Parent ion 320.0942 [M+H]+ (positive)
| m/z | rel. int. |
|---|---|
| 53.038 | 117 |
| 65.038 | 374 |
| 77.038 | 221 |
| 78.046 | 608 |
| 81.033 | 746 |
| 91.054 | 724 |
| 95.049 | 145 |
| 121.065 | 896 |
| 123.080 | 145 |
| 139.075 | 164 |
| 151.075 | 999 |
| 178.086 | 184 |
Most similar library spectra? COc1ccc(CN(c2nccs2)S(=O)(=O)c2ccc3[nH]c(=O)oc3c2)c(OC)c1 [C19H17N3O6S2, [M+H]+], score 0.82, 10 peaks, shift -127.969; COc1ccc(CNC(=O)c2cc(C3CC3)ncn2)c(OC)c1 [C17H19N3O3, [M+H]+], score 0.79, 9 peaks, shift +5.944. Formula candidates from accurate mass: C11H17F4NO3S (+1.2 ppm), C16H17NO4S (-2.8 ppm), C9H22NO7PS (+4.6 ppm), C13H19Cl2N3O2 (+4.7 ppm); 30 CHNOPSFCl formulas within 5 ppm. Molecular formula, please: C16H17NO4S. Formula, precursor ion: C16H18NO4S+. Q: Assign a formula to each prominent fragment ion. 151.075 C9H11O2+; 121.065 C8H9O+; 81.033 C5H5O+. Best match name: 2-(2,5-dimethoxyphenyl)-3-(2-furylmethyl)-1,3-thiazolidin-4-one. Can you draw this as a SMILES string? COc1ccc(OC)c(C2SCC(=O)N2Cc2ccco2)c1. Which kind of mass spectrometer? Orbitrap ID-X, MSn scans merged into one pseudo-MS2. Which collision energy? NCE 15/20/40/60 merged.
